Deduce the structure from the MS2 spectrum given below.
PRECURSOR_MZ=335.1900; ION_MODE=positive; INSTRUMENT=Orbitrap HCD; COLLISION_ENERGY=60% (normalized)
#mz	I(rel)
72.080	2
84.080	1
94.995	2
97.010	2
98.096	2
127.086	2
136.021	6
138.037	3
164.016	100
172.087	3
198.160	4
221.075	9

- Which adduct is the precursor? [M+H]+
- Which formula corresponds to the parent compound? C17H26N4OS
- Can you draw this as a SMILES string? CCN1CCN(CCCNC(=O)c2cc3sccc3n2C)CC1
